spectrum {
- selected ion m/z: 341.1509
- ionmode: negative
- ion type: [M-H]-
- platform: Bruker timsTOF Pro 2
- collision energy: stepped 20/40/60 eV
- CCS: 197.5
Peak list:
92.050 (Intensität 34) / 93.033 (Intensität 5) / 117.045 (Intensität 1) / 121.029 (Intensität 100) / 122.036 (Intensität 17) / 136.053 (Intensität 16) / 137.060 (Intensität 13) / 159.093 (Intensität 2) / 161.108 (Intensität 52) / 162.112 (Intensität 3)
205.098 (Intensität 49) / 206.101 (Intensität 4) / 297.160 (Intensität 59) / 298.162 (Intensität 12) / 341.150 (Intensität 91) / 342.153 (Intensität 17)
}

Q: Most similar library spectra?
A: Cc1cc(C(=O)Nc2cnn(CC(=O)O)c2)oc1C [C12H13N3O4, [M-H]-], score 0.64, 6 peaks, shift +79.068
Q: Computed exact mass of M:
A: 342.1580
Q: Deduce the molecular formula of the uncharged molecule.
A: C19H22N2O4
Q: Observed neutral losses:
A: CO2 (carbon dioxide) to 297.160
Q: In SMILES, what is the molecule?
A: COc1ccc2c(c1)OC(C)(C)CN(Cc1ncccc1C(=O)O)C2
